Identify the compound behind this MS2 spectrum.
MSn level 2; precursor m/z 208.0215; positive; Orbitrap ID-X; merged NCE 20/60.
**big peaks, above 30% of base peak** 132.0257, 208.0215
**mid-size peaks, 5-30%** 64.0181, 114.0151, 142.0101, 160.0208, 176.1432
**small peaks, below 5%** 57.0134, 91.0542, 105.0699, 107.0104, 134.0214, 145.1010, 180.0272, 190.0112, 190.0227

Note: [M+H]+ assumed; M = 208.0215 - 1.0073 = 207.0142 Da.
Q: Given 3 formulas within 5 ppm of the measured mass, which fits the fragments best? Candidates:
C13H5NS -0.2 ppm, 9%
C7H4F3NO3 -0.5 ppm, 87%
C5H9N3O2S2 +2.9 ppm, 47%
m/z 180.0272: C6H5F3NO2+ (C7H4F3NO3); unassigned (C5H9N3O2S2).
The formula C7H4F3NO3 best accounts for the observed fragments, at -0.5 ppm and RDBE 5.
Candidate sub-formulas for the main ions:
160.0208 C6H4F2NO2+, loss of CHFO
142.0101 C6H2F2NO+, loss of CH3FO2
134.0214 C5H3F3N+, loss of C2H2O3
114.0151 C5H2F2N+, loss of C2H3FO3
64.0181 C4H2N+, loss of C3H3F3O3
Taken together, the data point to c1(C(=O)O)ccc(C(F)(F)F)[nH]c1=O (C7H4F3NO3).
